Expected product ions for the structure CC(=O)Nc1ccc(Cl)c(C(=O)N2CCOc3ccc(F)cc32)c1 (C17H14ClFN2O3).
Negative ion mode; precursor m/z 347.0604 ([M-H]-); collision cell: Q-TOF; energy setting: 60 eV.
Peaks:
[167.0141 100]
[152.0152 87]
[111.0246 66]
[152.0514 64]
[136.0205 56]
[158.0495 54]
[213.0464 53]
[126.0350 39]
[150.0351 33]
[185.0340 24]
[172.0264 21]
[218.0172 18]
CCS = 177.0
